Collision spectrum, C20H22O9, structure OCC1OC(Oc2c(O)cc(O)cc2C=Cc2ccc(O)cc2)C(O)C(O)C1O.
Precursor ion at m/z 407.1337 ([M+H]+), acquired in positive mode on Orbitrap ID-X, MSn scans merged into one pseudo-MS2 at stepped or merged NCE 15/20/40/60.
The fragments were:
| Mass | RA |
| :--- | :--- |
| 245.0807 | 100 |
| 125.0231 | 51 |
| 199.0751 | 47 |
| 97.0282 | 34 |
| 151.0388 | 32 |
| 181.0646 | 28 |
| 227.0703 | 25 |
| 152.0618 | 20 |
